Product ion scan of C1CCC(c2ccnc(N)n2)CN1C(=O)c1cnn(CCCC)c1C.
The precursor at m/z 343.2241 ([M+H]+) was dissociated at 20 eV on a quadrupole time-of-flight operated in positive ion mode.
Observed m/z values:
Peak m/z: 165.1033,343.2244,205.1095,109.0405
I(rel): 999,965,120,23
annotation: C9H13N2O+,C18H27N6O+,C10H13N4O+,C5H5N2O+
Ion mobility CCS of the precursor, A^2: 185.1
